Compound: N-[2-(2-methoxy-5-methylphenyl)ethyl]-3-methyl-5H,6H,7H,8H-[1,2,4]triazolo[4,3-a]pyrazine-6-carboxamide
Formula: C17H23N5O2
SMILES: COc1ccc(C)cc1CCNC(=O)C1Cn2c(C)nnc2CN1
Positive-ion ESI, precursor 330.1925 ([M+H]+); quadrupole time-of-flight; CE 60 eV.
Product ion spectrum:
> 69.0447: 9 = C3H5N2+
> 77.0385: 14 = C6H5+
> 79.0544: 6 = C6H7+
> 84.0558: 24 = C3H6N3+
> 91.0547: 100 = C7H7+
> 93.0700: 10 = C7H9+
> 96.0559: 40 = C4H6N3+
> 103.0544: 19 = C8H7+
> 104.0619: 13 = C8H8+
> 105.0697: 9 = C8H9+
> 110.0717: 28 = C5H8N3+
> 115.0545: 20 = C9H7+
> 117.0704: 50 = C9H9+
> 119.0495: 10 = C8H7O+
> 119.0860: 61 = C9H11+
> 120.0561: 5 = C6H6N3+
> 133.0653: 13 = C9H9O+
> 134.0730: 49 = C7H8N3+
> 137.0829: 41 = C6H9N4+
> 149.0966: 36 = C10H13O+
